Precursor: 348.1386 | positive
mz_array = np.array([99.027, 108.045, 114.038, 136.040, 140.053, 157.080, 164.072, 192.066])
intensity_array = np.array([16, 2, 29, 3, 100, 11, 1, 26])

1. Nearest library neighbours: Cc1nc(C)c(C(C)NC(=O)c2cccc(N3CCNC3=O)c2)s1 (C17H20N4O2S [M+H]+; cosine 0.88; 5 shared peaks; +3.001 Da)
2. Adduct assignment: [M+H]+
3. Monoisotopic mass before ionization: 347.1304
4. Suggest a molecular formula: C17H21N3O3S
5. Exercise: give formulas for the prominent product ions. 192.066 C10H10NO3+; 157.080 C7H13N2S+; 140.053 C7H10NS+; 114.038 C5H8NS+
6. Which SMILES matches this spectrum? C(=O)(CC)Nc1ccc(O)c(C(=O)NC(C)c2sc(C)nc2C)c1
7. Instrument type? Bruker timsTOF Pro 2
8. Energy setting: 40 eV
9. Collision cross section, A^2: 191.4
